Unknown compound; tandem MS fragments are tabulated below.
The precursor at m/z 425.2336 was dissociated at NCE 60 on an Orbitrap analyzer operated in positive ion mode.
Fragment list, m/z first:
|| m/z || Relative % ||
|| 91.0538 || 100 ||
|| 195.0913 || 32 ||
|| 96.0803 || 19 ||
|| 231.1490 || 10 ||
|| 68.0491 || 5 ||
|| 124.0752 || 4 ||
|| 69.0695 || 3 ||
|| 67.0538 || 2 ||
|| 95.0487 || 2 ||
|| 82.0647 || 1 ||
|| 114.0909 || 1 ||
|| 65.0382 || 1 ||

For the [M+H]+ case the neutral comes to 425.2336 - 1.0073 = 424.2263 Da.
Against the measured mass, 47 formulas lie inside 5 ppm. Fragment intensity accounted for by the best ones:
C27H28N4O 0.0 ppm, 100%
C17H26F2N10O +1.0 ppm, 100%
C19H32N6O3S +1.6 ppm, 100%
Tied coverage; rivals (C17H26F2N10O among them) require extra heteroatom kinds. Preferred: C27H28N4O, 0.0 ppm, RDBE 16.
Fragment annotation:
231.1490 C14H19N2O+, loss of C13H10N2
195.0913 C13H11N2+, loss of C14H18N2O
124.0752 C7H10NO+, loss of C20H19N3
96.0803 C6H10N+, loss of C21H19N3O
91.0538 C7H7+, loss of C20H22N4O; benzyl/tropylium
69.0695 C5H9+, loss of C22H20N4O
68.0491 C4H6N+, loss of C23H23N3O
Substructures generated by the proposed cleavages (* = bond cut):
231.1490 *C(C(=O)NCc1ccccc1)C1CCNCC1
195.0913 *n1c(-c2ccccc2)nc2ccccc21
124.0752 *C(=O)C(*)C1CCNCC1
96.0803 *C(*)C1CCNCC1
Hence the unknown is O=C(NCc1ccccc1)C(C1CCNCC1)n1c(-c2ccccc2)nc2ccccc21, corresponding to C27H28N4O.
